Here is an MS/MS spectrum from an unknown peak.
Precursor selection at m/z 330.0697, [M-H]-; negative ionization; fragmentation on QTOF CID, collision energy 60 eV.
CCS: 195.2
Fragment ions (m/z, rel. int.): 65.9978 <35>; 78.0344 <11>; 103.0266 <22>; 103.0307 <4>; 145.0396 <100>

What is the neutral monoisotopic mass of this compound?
331.0768
Dominant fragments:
145.0396 C8H5N2O-; 78.0344 C5H4N-; 65.9978 C3NO-
Calculated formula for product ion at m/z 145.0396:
C8H5N2O-
The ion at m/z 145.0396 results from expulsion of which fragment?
C8H5F2NO2
Which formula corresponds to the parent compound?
C16H11F2N3O3
Number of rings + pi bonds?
12
Identify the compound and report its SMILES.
COc1c(F)cc(NC(=O)c2cc(-c3ccncc3)on2)cc1F
